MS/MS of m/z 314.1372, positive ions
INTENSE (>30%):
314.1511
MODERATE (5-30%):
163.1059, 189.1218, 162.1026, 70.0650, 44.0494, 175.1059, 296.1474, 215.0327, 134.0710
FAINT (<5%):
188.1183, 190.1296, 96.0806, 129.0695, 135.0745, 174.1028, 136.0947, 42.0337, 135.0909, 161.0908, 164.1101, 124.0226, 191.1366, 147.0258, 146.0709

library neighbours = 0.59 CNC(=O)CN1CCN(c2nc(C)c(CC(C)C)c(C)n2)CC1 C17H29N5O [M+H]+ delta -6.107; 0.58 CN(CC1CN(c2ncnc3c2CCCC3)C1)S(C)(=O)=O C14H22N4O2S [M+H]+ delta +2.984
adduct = [M+H-H2O]+
neutral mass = 331.1406
formula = C19H22FNOS
precursor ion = C19H21FNS+
rdbe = 9
groups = alcohol; tertiary amine; benzene ring; piperidine; aryl fluoride
smiles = c1cccc(Sc2ccccc2F)c1C(O)C1CCN(C)CC1
name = {2-[(2-fluorophenyl)sulfanyl]phenyl}(1-methyl-4-piperidinyl)methanol
instrument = Orbitrap ID-X
collision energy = NCE 20/45/60 merged
